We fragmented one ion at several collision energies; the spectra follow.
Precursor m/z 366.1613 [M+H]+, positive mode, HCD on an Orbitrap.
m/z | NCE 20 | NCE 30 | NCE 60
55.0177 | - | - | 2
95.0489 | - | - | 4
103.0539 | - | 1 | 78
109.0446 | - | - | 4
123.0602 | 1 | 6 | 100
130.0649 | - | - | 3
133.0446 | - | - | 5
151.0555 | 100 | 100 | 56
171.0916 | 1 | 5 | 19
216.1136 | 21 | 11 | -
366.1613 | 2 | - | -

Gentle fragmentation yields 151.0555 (C9H8FO+) as the main ion, while stronger fragmentation makes 123.0602 (C8H8F+) the main ion.
What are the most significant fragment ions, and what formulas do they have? 216.1136 C12H14N3O+, 171.0916 C11H11N2+, 151.0555 C9H8FO+, 123.0602 C8H8F+, 103.0539 C8H7+
Neutral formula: C21H20FN3O2
Write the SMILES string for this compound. c12cc(F)ccc1OCCC2NC(=O)Cn1cc(-c2ccccc2)c(C)n1
